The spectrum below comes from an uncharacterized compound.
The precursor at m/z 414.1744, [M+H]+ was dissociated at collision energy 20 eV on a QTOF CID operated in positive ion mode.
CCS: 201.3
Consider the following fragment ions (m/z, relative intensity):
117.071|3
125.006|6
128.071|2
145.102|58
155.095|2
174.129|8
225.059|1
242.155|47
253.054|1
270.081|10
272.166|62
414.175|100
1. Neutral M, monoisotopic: 413.1661
2. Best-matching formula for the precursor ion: C23H28NO4S+
3. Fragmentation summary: 272.166 C17H22NO2+, 270.081 C12H16NO4S+, 242.155 C16H20NO+, 174.129 C12H16N+, 145.102 C11H13+, 125.006 C6H5OS+
4. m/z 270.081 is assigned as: C12H16NO4S+
5. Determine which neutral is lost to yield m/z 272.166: C6H6O2S
6. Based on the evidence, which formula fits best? C23H27NO4S
7. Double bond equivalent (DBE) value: 11
8. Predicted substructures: amide; benzene ring
9. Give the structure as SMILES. C1CC(C(=O)NC2CC(C)(c3ccccc3)C2)(S(=O)(=O)c2ccccc2)CCO1
